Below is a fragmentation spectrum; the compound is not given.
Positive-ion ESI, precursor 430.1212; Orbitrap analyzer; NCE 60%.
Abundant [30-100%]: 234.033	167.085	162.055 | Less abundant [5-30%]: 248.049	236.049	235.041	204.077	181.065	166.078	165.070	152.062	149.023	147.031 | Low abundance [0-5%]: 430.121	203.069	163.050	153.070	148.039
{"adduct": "[M+H]+", "formula": "C24H19N3O3S", "smiles": "Cn1c(SCC(=O)c2ccc(-c3ccccc3)cc2)nnc1-c1ccc2c(c1)OCO2"}
